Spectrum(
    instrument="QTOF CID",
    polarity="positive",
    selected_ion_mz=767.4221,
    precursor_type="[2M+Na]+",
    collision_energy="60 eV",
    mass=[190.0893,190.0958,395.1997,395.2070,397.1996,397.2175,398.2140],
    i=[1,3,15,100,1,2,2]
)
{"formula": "C20H28N4O3", "groups": "urea; benzene ring; morpholine; pyrazole", "smiles": "CCCOc1ccc(CNC(=O)N2CCOC(c3cnn(C)c3)C2)c(C)c1"}
